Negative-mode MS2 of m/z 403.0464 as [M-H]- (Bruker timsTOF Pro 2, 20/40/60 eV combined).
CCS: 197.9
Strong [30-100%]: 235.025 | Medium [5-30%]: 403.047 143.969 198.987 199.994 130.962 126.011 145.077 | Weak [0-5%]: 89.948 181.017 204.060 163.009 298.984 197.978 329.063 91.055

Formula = C18H17ClN4OS2
Smiles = O=C(CSc1nnc(NCCc2ccccc2)s1)Nc1ccccc1Cl
